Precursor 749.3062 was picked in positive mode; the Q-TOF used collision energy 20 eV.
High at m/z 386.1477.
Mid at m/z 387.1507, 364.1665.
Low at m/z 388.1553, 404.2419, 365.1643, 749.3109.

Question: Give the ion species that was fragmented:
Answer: [2M+Na]+
Question: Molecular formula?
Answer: C21H21N3O3
Question: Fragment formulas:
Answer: 386.1477 C21H21N3NaO3+
